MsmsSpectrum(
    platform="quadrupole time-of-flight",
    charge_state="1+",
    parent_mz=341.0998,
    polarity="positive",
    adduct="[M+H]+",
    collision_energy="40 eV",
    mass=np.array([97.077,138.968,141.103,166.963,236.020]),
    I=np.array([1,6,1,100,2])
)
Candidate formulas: C7H13F5N6O4 (+2.0 ppm), C20H17FO2S (-2.4 ppm), C15H20N2O3S2 (+2.9 ppm), C11H16F3N4O3P (+3.9 ppm); 93 CHNOPSFCl formulas within 10 ppm
Empirical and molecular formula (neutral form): C15H20N2O3S2
Formula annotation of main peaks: 166.963 C7H3OS2+, 138.968 C6H3S2+
Putative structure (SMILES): COC(CN1CCN(C(=O)c2cc3sccc3s2)CC1)OC
